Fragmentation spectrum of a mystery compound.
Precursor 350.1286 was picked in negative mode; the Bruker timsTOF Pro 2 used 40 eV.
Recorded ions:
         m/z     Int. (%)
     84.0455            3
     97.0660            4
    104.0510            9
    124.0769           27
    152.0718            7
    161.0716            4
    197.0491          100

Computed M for [M-H]-: 350.1286 + 1.0073 = 351.1359
Of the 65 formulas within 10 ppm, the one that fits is C17H22ClN3O3 (+2.6 ppm, RDBE 8).
MS2 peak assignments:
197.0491 C9H10ClN2O-, loss of C8H11NO2
161.0716 C9H9N2O-, loss of C8H12ClNO2
152.0718 C8H10NO2-, loss of C9H11ClN2O
124.0769 C7H10NO-, loss of C10H11ClN2O2
97.0660 C6H9O-, loss of C11H12ClN3O2
84.0455 C4H6NO-, loss of C13H15ClN2O2
Candidate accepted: CN(C)C(=O)c1cc(NC(=O)CCCNC(=O)C2CC2)ccc1Cl, C17H22ClN3O3.
